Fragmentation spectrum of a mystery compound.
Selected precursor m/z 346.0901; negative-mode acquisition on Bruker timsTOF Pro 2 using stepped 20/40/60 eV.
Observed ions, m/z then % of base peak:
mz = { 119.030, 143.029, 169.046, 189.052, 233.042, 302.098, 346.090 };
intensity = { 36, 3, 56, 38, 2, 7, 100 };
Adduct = [M-H]-
Neutral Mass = 347.0969
Precursor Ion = C18H14F2NO4-
Fragments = 302.098 C17H14F2NO2-; 189.052 C12H7F2-; 169.046 C12H6F-
Neutral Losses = CO2 (carbon dioxide) to 302.098
Formula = C18H15F2NO4
Rdbe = 11
Groups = carboxylic acid; amide; benzene ring; morpholine; aryl fluoride
Smiles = O=C(O)C1CN(C(=O)c2ccc(-c3ccc(F)cc3)cc2F)CCO1
Name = 4-{3,4'-difluoro-[1,1'-biphenyl]-4-carbonyl}morpholine-2-carboxylic acid
